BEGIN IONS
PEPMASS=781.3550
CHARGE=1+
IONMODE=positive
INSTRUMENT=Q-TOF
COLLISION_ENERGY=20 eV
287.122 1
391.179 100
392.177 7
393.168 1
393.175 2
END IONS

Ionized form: [2M+H]+
Which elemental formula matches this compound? C19H26N4O3S
SMILES: c1cccc(C(C)n2cc(C)c(NC(=O)NCC3CCS(=O)(=O)CC3)n2)c1
